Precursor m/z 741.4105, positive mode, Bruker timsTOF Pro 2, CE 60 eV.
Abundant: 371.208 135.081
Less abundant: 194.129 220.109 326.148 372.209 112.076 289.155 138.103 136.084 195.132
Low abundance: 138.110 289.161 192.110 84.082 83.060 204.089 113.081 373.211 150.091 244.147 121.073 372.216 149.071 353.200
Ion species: [2M+H]+
So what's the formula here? C20H26N4O3
Major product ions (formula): 371.208 C20H27N4O3+, 220.109 C11H14N3O2+, 194.129 C10H16N3O+, 135.081 C9H11O+, 112.076 C6H10NO+
Output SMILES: CCN1C(=O)CC(C(=O)NCc2cc(C)cc(OC)c2)C1c1nccn1C
